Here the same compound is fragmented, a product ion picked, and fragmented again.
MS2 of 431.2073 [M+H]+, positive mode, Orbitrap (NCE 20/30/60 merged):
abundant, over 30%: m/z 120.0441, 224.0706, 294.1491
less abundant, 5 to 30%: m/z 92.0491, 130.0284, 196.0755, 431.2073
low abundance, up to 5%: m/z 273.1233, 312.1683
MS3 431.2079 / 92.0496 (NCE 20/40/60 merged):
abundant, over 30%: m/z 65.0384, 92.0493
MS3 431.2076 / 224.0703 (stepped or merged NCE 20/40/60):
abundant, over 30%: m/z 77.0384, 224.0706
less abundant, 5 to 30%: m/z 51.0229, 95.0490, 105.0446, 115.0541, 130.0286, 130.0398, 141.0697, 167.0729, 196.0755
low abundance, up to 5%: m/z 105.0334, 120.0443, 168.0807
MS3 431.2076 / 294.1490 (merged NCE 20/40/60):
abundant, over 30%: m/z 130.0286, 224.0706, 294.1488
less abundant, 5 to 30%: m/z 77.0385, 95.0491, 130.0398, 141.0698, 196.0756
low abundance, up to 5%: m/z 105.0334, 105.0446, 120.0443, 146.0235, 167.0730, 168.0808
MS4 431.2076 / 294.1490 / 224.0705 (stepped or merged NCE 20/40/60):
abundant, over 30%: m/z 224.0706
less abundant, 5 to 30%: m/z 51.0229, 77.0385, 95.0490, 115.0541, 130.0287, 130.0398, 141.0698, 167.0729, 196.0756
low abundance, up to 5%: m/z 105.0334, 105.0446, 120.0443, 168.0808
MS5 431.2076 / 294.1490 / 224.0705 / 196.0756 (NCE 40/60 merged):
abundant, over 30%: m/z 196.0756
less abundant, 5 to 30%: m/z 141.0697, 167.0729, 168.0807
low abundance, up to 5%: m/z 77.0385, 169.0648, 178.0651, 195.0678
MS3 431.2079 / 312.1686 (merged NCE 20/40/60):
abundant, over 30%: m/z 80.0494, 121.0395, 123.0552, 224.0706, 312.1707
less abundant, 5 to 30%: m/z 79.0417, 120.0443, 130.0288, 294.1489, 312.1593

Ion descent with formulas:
C25H27N4O3+, minus C19H21N3O3 gives C6H6N+
C25H27N4O3+, minus C11H17N3O gives C14H10NO2+
C25H27N4O3+, minus C6H7N3O gives C19H20NO2+, minus C5H10 gives C14H10NO2+, minus CO gives C13H10NO+
C25H27N4O3+, minus C7H5NO gives C18H22N3O2+
Formula: C25H26N4O3
Name: N-(4-oxo-2-[4-(pentyloxy)phenyl]-1,4-dihydro-3(2H)-quinazolinyl)isonicotinamide
Smiles: CCCCCOc1ccc(C2Nc3ccccc3C(=O)N2NC(=O)c2ccncc2)cc1
